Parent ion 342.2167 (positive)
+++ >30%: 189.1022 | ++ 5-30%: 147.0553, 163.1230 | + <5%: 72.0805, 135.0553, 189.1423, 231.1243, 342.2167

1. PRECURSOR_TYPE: [M+H]+
2. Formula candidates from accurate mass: C17H31ClF3N (-0.8 ppm), C13H24FN9O (+1.9 ppm), C20H27N3O2 (-2.6 ppm), C14H32ClN3O4 (+3.8 ppm), C13H27N9S (-4.7 ppm); 14 CHNOPSFCl formulas within 5 ppm
3. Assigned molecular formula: C20H27N3O2
4. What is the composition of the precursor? C20H28N3O2+
5. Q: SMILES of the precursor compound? O=C(Nc1ccccc1N1CCCC1)NC1C2CCOC2C12CCC2
6. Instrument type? Orbitrap ID-X
7. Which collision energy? 30% (normalized)
